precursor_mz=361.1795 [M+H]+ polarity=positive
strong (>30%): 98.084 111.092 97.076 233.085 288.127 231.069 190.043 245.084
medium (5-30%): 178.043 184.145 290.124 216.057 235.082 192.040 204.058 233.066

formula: C19H25ClN4O
precursor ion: C19H26ClN4O+
smiles: Cc1c(Cl)c(CN2CCN(CC(=O)N(C)C)CC2)nc2ccccc12
name: 2-{4-[(3-chloro-4-methylquinolin-2-yl)methyl]piperazin-1-yl}-N,N-dimethylacetamide
instrument: Bruker timsTOF Pro 2
collision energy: 40 eV
ccs: 187.7
